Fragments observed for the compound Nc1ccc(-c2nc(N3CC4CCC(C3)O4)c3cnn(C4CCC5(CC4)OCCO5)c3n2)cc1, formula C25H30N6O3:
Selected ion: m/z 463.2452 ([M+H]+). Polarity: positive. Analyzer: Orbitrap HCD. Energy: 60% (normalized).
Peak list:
323.162, 999 C17H19N6O+
305.151, 34 C17H17N6+
227.104, 22
210.077, 31 C11H8N5+
185.082, 20
141.091, 41 C8H13O2+
97.064, 567 C6H9O+
79.054, 85 C6H7+
55.018, 28 C3H3O+
